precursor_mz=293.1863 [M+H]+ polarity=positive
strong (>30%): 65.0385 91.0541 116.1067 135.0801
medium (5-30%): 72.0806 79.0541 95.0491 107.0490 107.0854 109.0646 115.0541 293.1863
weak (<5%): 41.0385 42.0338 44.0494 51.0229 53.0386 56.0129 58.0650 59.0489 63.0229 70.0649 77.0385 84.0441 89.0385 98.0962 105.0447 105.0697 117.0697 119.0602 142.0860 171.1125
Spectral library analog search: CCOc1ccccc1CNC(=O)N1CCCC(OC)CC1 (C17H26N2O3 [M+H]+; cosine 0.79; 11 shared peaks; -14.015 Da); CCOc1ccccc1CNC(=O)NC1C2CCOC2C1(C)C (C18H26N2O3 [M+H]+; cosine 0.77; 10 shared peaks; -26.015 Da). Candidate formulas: C16H24N2O3 (+1.1 ppm), C9H24N8OS (-1.2 ppm), C11H25ClN6O (+4.1 ppm), C14H29O4P (-4.5 ppm), C10H25N6O2P (+4.7 ppm); 7 CHNOPSFCl formulas within 5 ppm. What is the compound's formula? C16H24N2O3. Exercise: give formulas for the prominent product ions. 135.0801 C9H11O+, 116.1067 C6H14NO+, 109.0646 C7H9O+, 107.0854 C8H11+, 95.0491 C6H7O+, 91.0541 C7H7+, 72.0806 C4H10N+, 65.0385 C5H5+. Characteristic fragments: 91.0541 = benzyl/tropylium. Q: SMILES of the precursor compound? c1cccc(CNC(=O)N2CCCOC(C)C2)c1OCC. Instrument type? Orbitrap ID-X, MSn scans merged into one pseudo-MS2. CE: NCE 15/20/40/60 merged.
